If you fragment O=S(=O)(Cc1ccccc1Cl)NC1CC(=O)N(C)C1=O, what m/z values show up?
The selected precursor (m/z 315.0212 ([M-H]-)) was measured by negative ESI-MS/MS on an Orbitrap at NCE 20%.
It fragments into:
strong (>30%): 203.989 [C7H7ClNO2S-] 315.021 [C12H12ClN2O4S-]
medium (5-30%): 63.962 [O2S-] 125.016 [C7H6Cl-] 168.012 [C7H6NO2S-] 188.978 [C7H6ClO2S-] 230.004 [C9H9ClNO2S-]
weak (<5%): 120.045 190.005 204.992
